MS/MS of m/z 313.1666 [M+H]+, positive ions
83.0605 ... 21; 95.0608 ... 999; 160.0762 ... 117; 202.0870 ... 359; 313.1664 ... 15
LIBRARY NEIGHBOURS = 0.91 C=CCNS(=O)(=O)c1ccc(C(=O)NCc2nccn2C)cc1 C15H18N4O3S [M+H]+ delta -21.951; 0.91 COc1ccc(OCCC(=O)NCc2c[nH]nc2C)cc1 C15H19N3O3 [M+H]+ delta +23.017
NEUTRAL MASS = 312.1586
FORMULA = C17H20N4O2
FRAGMENTS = 202.0870 C12H12NO2+; 160.0762 C10H10NO+; 95.0608 C5H7N2+
SMILES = Cn1cc(CNC(=O)CCN2C(=O)CCc3ccccc32)cn1
INSTRUMENT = Bruker timsTOF Pro 2
COLLISION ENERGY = 20 eV
CCS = 179.1
